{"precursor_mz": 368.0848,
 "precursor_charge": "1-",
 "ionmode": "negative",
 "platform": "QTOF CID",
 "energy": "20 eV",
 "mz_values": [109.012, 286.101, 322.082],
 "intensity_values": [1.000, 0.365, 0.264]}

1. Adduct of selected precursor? [M+HCOO]-
2. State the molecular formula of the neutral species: C15H18ClN3OS
3. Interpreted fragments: 286.101 C15H16N3OS-, 109.012 C6H5S-
4. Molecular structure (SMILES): Cc1cn2c(n1)CCC(NC(=O)CCc1ccc(Cl)s1)C2
